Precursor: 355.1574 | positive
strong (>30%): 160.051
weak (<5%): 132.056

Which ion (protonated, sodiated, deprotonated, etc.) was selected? [M+H]+
Theoretical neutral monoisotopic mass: 354.1492
Provide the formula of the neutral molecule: C19H19FN4O2
Determine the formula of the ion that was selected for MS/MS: C19H20FN4O2+
Give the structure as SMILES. Cc1ccn2ncc(C(=O)N3CCC(Oc4ccc(F)cc4)CC3)c2n1
Which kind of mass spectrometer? Bruker timsTOF Pro 2
Which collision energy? 40 eV
CCS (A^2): 186.6
